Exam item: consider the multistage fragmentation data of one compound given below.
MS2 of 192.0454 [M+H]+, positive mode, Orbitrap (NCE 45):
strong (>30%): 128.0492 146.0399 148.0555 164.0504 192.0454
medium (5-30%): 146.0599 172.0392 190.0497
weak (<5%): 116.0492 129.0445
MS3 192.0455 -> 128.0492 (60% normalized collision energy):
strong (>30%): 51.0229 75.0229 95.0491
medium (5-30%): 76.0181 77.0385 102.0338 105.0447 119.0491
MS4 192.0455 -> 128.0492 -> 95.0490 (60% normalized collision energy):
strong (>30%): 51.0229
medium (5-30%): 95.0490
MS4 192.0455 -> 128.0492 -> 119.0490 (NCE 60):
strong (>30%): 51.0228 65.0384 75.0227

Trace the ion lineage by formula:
C10H7FNO2+ -(CHFO2)-> C9H6N+
FORMULA: C10H6FNO2
SMILES: O=C(O)c1cnc2c(F)cccc2c1
